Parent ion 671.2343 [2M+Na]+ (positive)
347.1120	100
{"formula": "C17H16N4O3", "fragments": "347.1120 C17H16N4NaO3+", "instrument": "Bruker timsTOF Pro 2", "collision_energy": "40 eV", "ccs": "251.1"}
